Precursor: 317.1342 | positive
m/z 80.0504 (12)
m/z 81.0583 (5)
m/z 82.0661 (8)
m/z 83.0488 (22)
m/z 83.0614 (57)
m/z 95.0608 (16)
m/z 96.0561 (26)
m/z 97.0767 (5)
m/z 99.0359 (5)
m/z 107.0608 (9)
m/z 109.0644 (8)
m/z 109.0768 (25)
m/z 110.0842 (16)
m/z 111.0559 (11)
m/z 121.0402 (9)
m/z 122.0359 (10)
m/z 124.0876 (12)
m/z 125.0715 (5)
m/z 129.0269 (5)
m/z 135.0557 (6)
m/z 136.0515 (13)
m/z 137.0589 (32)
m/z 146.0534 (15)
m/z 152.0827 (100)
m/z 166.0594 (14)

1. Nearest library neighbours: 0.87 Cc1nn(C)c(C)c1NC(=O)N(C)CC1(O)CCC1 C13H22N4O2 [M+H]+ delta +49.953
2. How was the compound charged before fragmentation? [M+H]+
3. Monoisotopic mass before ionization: 316.1259
4. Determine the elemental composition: C12H15F3N6O
5. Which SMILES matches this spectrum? Cc1nn(C)c(C)c1NC(=O)Nc1ccn(CC(F)(F)F)n1
6. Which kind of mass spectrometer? Bruker timsTOF Pro 2
7. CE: 60 eV
